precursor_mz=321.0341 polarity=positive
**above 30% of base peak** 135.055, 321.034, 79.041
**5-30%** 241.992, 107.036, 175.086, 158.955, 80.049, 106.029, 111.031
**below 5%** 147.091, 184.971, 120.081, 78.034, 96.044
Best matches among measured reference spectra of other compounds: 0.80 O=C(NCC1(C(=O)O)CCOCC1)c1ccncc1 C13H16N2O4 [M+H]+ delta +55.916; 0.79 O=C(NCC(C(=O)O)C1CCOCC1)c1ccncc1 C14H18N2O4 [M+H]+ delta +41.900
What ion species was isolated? [M+H]+
Predicted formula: C13H13BrN4O
Write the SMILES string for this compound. O=C(c1ccncc1)N1CC(Cn2cc(Br)cn2)C1
Which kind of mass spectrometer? Orbitrap ID-X
CE: merged NCE 20/30/60
